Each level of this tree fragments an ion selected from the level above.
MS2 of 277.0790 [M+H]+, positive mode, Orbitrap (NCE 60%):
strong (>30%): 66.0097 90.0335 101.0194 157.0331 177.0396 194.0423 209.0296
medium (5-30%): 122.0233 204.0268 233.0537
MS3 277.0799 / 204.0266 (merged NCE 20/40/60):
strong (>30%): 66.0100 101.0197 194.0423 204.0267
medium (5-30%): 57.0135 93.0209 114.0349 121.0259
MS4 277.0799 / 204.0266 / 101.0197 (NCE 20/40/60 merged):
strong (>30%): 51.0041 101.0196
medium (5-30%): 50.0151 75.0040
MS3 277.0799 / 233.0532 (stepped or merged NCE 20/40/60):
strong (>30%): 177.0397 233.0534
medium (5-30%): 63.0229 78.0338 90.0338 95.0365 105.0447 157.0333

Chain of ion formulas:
C11H12F3N2O3+, minus C3H7NO gives C8H5F3NO2+
C11H12F3N2O3+, minus C2H4O gives C9H8F3N2O2+
formula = C11H11F3N2O3
smiles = O=C(c1ccnc(OCC(F)(F)F)c1)N1CC(O)C1
